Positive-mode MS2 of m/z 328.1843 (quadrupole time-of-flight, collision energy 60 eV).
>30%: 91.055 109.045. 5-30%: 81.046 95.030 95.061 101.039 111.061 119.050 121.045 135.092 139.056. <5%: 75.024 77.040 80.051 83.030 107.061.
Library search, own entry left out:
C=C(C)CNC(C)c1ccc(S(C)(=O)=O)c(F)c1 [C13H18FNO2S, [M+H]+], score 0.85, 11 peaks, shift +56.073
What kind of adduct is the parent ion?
[M+H]+
Which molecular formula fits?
C16H23F2N3O2
Functional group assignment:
amide, alcohol, piperidine, pyrazole
Top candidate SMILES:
O=C(N1CCC(c2ccn[nH]2)CC1)C(F)(F)C1(O)CCCCC1
